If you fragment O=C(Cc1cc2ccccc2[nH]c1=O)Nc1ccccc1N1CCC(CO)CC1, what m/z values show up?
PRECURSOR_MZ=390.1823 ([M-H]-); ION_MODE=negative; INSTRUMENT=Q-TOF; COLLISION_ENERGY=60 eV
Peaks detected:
low [<5%]: m/z 107.061,117.045,129.057
mid [5-30%]: m/z 130.066,156.045,157.054
high [>30%]: m/z 158.061,184.041
Collision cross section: 188.9
